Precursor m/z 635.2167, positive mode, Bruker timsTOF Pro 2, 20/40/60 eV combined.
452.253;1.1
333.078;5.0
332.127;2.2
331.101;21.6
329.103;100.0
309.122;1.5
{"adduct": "[2M+Na]+", "formula": "C16H19ClN2O2"}
